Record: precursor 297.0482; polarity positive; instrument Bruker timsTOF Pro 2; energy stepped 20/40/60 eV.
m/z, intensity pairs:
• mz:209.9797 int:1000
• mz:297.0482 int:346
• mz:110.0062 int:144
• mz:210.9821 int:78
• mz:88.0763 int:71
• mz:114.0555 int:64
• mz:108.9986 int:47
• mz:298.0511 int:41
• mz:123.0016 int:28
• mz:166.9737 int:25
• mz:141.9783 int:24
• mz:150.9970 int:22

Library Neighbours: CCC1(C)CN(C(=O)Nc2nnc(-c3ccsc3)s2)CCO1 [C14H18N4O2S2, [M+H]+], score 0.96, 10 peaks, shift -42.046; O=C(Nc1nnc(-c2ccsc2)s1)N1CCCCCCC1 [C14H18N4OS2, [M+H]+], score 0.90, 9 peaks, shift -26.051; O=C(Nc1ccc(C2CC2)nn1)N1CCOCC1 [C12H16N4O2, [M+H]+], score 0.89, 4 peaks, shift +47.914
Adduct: [M+H]+
Neutral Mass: 296.0402
Formula: C11H12N4O2S2
Precursor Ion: C11H13N4O2S2+
Fragments: 209.9797 C7H4N3OS2+, 114.0555 C5H8NO2+, 88.0763 C4H10NO+
Smiles: O=C(Nc1nnc(-c2ccsc2)s1)N1CCOCC1
